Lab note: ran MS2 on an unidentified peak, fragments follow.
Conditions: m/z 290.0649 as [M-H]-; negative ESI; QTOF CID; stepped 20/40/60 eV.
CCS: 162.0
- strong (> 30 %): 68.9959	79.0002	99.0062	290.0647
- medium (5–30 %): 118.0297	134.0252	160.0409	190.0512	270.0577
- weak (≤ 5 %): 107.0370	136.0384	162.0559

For [M-H]- the neutral molecule weighs 290.0649 + 1.0073 = 291.0722.
There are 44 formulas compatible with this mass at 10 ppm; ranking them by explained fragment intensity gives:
C12H12F3NO4 +1.1 ppm, 100%
C6H13F3N5O3P +4.7 ppm, 100%
C10H9F4N5O -7.4 ppm, 100%
Fragments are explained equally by C12H12F3NO4 and C10H9F4N5O; identified formula C12H12F3NO4 (+1.1 ppm, RDBE 6).
Candidate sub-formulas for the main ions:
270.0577 C12H10F2NO4-, loss of hydrogen fluoride (FH)
190.0512 C10H8NO3-, loss of C2H3F3O
162.0559 C9H8NO2-, loss of C3H3F3O2
160.0409 C9H6NO2-, loss of C3H5F3O2
134.0252 C7H4NO2-, loss of C5H7F3O2
118.0297 C7H4NO-, loss of C5H7F3O3
99.0062 C2H2F3O-, loss of C10H9NO3
79.0002 C2HF2O-, loss of C10H10FNO3
68.9959 CF3-, loss of C11H11NO4
Structure: O=C(CCOCC(F)(F)F)Nc1ccc2c(c1)OCO2 (C12H12F3NO4).
